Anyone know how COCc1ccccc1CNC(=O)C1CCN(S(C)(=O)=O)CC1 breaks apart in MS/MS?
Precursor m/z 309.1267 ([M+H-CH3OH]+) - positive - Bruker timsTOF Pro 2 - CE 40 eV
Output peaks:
m/z & Height & label \\
82.0653 & 14 & C5H8N+ \\
83.0725 & 12 & C5H9N+ \\
84.0811 & 100 & C5H10N+ \\
91.0543 & 7 & C7H7+ \\
93.0703 & 18 & C7H9+ \\
105.0702 & 18 & C8H9+ \\
108.0117 & 36 & C2H6NO2S+ \\
120.0813 & 89 & C8H10N+ \\
162.0590 & 64 & C6H12NO2S+ \\
CCS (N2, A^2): 162.8
